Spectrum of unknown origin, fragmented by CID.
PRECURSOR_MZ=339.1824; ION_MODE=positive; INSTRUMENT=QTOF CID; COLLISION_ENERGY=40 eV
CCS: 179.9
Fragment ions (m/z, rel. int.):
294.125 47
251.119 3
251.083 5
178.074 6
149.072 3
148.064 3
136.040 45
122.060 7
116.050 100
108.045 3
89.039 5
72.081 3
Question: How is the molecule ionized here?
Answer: [M+H]+
Question: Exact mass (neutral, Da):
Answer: 338.1743
Question: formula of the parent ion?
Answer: C19H23N4O2+
Question: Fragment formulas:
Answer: 294.125 C17H16N3O2+, 136.040 C7H6NO2+, 116.050 C8H6N+
Question: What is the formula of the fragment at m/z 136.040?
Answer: C7H6NO2+
Question: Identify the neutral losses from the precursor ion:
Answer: C2H7N (dimethylamine or ethylamine) to 294.125
Question: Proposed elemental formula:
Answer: C19H22N4O2
Question: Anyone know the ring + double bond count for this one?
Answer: 11
Question: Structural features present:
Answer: amide; tertiary amine; nitrile; benzene ring; pyridine
Question: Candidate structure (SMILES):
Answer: Cc1ccc(C(=O)N(CCN(C)C)Cc2cccc(C#N)c2)c(=O)[nH]1
